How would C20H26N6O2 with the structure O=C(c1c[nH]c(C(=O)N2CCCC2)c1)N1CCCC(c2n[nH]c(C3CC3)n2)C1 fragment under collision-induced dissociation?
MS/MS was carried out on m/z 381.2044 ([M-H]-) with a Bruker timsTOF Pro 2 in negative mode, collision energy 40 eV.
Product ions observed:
122.0717 2
135.0201 6
191.1302 100
310.1326 8
CCS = 207.5
